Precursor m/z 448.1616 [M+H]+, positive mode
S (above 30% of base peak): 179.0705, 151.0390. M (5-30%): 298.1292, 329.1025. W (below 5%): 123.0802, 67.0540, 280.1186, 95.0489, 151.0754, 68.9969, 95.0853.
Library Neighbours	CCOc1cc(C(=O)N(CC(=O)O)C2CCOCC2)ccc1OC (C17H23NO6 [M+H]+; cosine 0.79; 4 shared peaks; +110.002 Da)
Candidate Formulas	C20H25ClF3N3O3 (+1.5 ppm), C22H25NO9 (+3.1 ppm), C14H26ClF3N7O2P (+3.8 ppm), C23H24ClF2N3O2 (+4.1 ppm); 104 CHNOPSFCl formulas within 5 ppm
Formula	C22H25NO9
Precursor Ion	C22H26NO9+
Fragments	329.1025 C18H17O6+; 179.0705 C10H11O3+; 151.0390 C8H7O3+; 123.0802 C8H11O+
Class	Depsides and depsidones
Smiles	Cc1cc(OC(=O)c2c(C)c(C)c(O)c(C)c2O)cc(O)c1C(=O)NC(C(=O)O)C(C)O
Instrument	Orbitrap ID-X
Collision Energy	NCE 15/20/60 merged
